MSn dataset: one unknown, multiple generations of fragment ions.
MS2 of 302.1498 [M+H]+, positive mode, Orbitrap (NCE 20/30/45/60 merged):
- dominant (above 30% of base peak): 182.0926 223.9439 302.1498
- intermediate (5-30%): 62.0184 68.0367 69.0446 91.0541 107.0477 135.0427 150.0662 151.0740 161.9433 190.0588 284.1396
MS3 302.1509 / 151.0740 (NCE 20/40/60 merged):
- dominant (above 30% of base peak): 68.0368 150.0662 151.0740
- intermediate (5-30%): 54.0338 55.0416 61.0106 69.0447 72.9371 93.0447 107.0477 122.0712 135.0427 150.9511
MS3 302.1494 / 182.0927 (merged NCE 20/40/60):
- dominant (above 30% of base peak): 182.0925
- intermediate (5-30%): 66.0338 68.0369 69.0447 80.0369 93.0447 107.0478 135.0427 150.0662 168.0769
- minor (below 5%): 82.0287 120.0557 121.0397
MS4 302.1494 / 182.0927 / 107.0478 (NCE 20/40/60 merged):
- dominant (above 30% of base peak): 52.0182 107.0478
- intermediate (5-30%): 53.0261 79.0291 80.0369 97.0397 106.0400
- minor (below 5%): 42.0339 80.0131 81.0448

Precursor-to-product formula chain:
C16H20N3O3+, minus C9H11O2 gives C7H9N3O+
C16H20N3O3+, minus C8H8O gives C8H12N3O2+, minus C3H7O2 gives C5H5N3+
1. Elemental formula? C16H19N3O3
2. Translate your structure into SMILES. C1N(c2cc(OC)nc(COC)n2)CC1(O)c1ccccc1
